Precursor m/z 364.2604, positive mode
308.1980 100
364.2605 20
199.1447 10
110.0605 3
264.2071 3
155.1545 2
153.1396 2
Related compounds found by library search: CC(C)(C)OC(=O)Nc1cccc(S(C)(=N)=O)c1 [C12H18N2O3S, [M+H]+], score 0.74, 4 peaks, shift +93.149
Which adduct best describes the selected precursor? [M+H]+
What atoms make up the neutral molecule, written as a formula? C20H33N3O3
Assigned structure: N1(Cc2c(C)noc2C)CCCCC1C1CCCN1C(=O)OC(C)(C)C
Instrument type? Bruker timsTOF Pro 2
Collision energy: 20 eV
Collision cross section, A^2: 189.2
